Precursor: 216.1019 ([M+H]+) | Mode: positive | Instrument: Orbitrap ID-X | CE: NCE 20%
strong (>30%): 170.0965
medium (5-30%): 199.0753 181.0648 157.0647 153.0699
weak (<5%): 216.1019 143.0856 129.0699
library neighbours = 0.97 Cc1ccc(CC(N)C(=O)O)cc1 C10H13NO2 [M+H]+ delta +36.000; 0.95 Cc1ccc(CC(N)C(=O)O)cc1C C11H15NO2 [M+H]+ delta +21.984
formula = C13H13NO2
precursor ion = C13H14NO2+
neutral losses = H3N (ammonia) to 199.0753, CH2O2 (formic acid (or H2O + CO)) to 170.0965
class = Benzenoids > Naphthalenes
smiles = c1cccc2ccc(CC(N)C(=O)O)cc12
name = 3-(2-Naphthyl)-L-alanine
